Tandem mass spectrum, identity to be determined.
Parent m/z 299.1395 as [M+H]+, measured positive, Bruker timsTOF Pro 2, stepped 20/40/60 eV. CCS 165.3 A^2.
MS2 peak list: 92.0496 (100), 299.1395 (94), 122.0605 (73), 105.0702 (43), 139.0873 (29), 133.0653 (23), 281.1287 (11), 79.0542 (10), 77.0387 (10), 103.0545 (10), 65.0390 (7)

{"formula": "C17H18N2O3", "smiles": "COc1cccnc1CNC(=O)C1COc2ccccc2C1"}
